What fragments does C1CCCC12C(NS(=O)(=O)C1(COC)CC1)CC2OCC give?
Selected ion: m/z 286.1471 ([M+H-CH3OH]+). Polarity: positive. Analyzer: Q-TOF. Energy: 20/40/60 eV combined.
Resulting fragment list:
200.0741 (19.5) 154.1230 (93.9) 153.1151 (26.5) 137.0965 (100.0) 110.0970 (25.2) 108.0811 (16.4) 94.0655 (19.7) 91.0547 (19.3)
